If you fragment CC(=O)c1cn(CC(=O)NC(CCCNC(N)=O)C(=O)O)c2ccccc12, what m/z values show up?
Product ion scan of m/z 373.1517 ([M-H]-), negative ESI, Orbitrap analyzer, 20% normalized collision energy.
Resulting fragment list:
strong (>30%): 330.1443
medium (5-30%): 373.1503 174.0872 131.0817 286.1545 356.1237
weak (<5%): 172.0757 305.0948 170.0598 158.0606
